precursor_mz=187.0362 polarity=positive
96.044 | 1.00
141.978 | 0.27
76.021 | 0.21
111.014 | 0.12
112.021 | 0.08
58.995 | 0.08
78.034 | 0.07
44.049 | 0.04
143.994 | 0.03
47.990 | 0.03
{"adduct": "[M+H]+", "neutral_mass": "186.0285", "candidate_formulas": "C7H10N2S2 (+2.1 ppm), C5H11ClO5 (-3.1 ppm), C4H11FN2OS2 (-4.1 ppm); 6 CHNOPSFCl formulas within 5 ppm", "formula": "C7H10N2S2", "smiles": "NCCSSc1ccccn1", "instrument": "Orbitrap ID-X", "collision_energy": "NCE 60"}
